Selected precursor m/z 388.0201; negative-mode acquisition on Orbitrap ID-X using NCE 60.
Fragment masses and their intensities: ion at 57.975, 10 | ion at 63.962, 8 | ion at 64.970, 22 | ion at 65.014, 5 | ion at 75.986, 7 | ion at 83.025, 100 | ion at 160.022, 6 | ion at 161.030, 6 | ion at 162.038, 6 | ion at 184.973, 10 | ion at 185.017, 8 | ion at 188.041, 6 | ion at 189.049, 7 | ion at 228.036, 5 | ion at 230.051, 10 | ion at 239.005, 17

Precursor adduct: [M-H]-. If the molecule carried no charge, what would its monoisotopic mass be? 389.0271. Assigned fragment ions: 185.017 C10H5N2S-; 75.986 CH2NOS-; 64.970 HO2S-; 63.962 O2S-; 57.975 CNS-. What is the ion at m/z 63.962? O2S-. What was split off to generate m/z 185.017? C4H10ClNO4S. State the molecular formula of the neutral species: C14H16ClN3O4S2. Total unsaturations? 8. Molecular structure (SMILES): CC(=O)Nc1nc(C)c(-c2ccc(Cl)c(S(=O)(=O)NCCO)c2)s1. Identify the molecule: PIK-93.
